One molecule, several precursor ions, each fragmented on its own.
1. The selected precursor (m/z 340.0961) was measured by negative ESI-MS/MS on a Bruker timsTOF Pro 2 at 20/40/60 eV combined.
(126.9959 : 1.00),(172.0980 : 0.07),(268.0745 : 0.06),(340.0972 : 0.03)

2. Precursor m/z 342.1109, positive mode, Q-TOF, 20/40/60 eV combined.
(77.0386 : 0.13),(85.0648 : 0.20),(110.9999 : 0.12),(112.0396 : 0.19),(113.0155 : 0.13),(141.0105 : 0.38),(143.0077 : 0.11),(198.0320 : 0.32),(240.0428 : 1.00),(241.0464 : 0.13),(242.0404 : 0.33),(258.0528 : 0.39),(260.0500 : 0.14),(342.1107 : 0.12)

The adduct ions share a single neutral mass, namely 341.1034 from 340.0961 as [M-H]-; 341.1036 from 342.1109 as [M+H]+.
Formula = C16H20ClNO5
Fragments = from the [M+H]+ precursor, 258.0528 C11H13ClNO4+, 240.0428 C11H11ClNO3+, 198.0320 C9H9ClNO2+, 141.0105 C7H6ClO+, 85.0648 C5H9O+
Smiles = O=C(O)CCN(C(=O)COc1ccccc1Cl)C1CCOCC1
